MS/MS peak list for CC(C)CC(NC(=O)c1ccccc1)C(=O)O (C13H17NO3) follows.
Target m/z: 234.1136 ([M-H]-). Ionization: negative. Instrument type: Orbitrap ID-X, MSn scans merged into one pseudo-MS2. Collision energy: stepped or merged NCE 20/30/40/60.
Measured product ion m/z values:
m/z = 190.1227,234.1119,82.0657
RA = 100,46,7
